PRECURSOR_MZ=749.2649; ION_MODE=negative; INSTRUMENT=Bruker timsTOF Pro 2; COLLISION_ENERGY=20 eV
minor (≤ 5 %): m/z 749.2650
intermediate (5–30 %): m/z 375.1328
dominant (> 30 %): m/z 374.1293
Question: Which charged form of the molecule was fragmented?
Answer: [2M-H]-
Question: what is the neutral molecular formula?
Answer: C17H21N5O3S
Question: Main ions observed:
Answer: 374.1293 C17H20N5O3S-
